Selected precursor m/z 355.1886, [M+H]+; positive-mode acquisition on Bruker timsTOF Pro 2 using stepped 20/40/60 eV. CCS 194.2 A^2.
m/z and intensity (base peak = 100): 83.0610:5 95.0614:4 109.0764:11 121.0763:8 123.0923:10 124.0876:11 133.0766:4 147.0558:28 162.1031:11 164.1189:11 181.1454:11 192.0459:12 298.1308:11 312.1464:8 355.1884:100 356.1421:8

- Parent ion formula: C18H23N6O2+
- What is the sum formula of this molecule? C18H22N6O2
- What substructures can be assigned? amide, tertiary amine, benzene ring, pyrrolidine, imidazole
- Elucidated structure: CN1CC(NC(=O)Cc2ccc3[nH]c(=O)[nH]c3c2)C(c2cncn2C)C1
